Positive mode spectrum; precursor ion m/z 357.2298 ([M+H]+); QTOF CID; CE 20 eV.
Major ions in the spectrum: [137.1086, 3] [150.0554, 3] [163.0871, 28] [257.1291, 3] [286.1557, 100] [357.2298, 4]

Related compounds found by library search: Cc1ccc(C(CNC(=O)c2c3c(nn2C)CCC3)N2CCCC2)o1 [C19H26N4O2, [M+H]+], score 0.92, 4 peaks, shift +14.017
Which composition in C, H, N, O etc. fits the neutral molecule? C20H28N4O2
Neutral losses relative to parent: C4H9N (pyrrolidine) to 286.1557
What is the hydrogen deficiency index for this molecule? 9
Which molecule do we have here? 2-methyl-N-[2-(5-methylfuran-2-yl)-2-(pyrrolidin-1-yl)ethyl]-4,5,6,7-tetrahydro-2H-indazole-3-carboxamide
Top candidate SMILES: Cc1ccc(C(CNC(=O)c2c3c(nn2C)CCCC3)N2CCCC2)o1
